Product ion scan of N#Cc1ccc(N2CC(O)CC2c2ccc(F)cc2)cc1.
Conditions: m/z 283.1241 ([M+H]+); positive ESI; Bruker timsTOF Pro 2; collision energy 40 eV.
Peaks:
89.040/9 | 102.035/29 | 104.051/9 | 105.058/11 | 109.045/100 C7H6F+ | 115.055/8 C9H7+ | 116.050/58 | 119.061/14 C7H7N2+ |
127.055/55 | 129.045/37 C8H5N2+ | 130.041/13 C9H6O+ | 131.061/71 | 132.069/22 | 142.052/11 C9H6N2+ | 143.061/51 | 146.053/53 C10H7F+ |
147.061/58 C10H8F+ | 155.062/84 | 161.072/25 C9H9N2O+ | 169.077/15
Ion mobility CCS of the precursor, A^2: 168.0
